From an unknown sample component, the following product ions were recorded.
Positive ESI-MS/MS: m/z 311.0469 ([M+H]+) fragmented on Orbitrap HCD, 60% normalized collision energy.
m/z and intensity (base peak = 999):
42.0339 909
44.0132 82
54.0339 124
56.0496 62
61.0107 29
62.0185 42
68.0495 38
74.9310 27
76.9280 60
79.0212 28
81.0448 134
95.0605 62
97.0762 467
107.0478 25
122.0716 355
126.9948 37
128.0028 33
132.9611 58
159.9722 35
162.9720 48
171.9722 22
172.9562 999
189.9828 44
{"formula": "C13H12Cl2N4O", "groups": "amide, benzene ring, pyrazole, aryl chloride", "smiles": "Cc1nn(C)cc1C=NNC(=O)c1cc(Cl)ccc1Cl"}
